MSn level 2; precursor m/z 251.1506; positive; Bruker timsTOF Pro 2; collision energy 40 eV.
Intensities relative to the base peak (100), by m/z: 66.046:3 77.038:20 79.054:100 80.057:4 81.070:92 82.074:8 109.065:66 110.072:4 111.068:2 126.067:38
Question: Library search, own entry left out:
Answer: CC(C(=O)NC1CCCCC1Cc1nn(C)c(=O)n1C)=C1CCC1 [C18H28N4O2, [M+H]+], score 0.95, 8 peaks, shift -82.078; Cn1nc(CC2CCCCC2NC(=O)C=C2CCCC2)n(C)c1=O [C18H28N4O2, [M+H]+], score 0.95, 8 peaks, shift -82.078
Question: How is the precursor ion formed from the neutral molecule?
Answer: [M+H]+
Question: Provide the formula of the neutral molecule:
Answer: C12H18N4O2
Question: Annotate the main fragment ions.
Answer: 126.067 C5H8N3O+; 109.065 C7H9O+; 81.070 C6H9+; 79.054 C6H7+; 77.038 C6H5+
Question: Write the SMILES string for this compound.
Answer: CC1CC2(C(=O)NCCCc3nc(=O)[nH][nH]3)CC12
